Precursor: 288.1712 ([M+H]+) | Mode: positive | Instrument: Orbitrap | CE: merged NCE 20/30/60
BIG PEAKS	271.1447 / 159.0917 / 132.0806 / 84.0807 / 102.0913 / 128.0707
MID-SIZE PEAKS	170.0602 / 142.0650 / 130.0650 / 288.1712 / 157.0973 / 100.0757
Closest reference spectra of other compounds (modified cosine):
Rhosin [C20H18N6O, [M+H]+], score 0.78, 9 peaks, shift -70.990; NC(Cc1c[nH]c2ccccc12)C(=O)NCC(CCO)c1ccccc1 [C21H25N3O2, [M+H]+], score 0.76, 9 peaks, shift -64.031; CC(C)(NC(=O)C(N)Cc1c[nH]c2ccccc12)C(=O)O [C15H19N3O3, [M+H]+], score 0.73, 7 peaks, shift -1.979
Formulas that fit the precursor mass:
C8H23ClFN7O (+0.9 ppm), C7H23FN7O2P (+1.5 ppm), C16H21N3O2 (+1.9 ppm), C15H26ClNO2 (-4.5 ppm), C11H22ClN7 (+4.9 ppm); 10 CHNOPSFCl formulas within 5 ppm
What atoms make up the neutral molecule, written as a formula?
C16H21N3O2
Main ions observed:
271.1447 C16H19N2O2+, 159.0917 C10H11N2+, 132.0806 C9H10N+, 102.0913 C5H12NO+, 84.0807 C5H10N+
Which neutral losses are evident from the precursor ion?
H3N (ammonia) to 271.1447
Do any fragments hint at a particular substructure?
159.0917 = tryptophan immonium, 130.0650 = indolylmethyl (quinolinium), 84.0807 = tetrahydropyridinium (piperidine type)
Note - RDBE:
8
SMILES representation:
c1cccc2c(CC(N)C(=O)N3CCCC(O)C3)c[nH]c12
